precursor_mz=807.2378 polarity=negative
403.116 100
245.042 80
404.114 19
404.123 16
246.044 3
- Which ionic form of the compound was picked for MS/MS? [2M-H]-
- Neutral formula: C20H24N2O3S2
- PRECURSOR_FORMULA: C40H47N4O6S4-
- Interpreted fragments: 403.116 C20H23N2O3S2-, 245.042 C9H13N2O2S2-
- Write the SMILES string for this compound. c1cc2c(cc1CC(=O)N1CCC(NS(=O)(=O)c3cccs3)CC1)CCC2
- Instrument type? Bruker timsTOF Pro 2
- Collision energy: stepped 20/40/60 eV
- Collision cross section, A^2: 268.9
